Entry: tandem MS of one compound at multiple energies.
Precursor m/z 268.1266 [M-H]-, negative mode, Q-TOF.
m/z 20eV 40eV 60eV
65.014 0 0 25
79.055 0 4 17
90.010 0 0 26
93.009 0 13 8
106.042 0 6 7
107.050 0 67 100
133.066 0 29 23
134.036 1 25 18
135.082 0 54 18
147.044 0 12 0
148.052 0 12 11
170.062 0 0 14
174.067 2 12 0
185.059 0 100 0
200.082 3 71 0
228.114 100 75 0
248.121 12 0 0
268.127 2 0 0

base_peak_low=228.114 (C13H14N3O-); base_peak_high=107.050 (C7H7O-)
fragments	248.121 C13H15FN3O-; 228.114 C13H14N3O-; 200.082 C11H10N3O-; 185.059 C10H7N3O-; 174.067 C9H8N3O-; 148.052 C7H6N3O-; 147.044 C7H5N3O-; 134.036 C6H4N3O-
formula	C13H17F2N3O
smiles	Cc1[nH]nc(C(F)F)c1NC(=O)C1C2CCCCC21
